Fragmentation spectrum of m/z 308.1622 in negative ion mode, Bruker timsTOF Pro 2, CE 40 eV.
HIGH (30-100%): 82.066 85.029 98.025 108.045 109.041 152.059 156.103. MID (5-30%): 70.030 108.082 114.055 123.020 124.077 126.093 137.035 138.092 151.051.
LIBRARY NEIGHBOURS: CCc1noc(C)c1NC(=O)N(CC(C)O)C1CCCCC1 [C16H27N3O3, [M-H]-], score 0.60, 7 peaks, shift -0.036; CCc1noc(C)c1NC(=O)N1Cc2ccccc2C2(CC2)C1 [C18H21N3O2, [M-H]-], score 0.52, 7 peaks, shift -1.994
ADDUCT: [M-H]-
FORMULA: C15H23N3O4
GROUPS: urea; morpholine
SMILES: CCc1noc(C)c1NC(=O)N1CC(C)OC2(CCOC2)C1
